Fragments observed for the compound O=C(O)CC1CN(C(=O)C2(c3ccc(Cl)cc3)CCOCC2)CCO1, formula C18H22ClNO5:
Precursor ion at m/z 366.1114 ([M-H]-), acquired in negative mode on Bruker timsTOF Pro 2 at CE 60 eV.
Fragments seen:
BEGIN PEAKS
[129.0713, 100%]
[97.0657, 53%]
[108.0553, 47%]
[129.0571, 44%]
END PEAKS
Collision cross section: 191.9
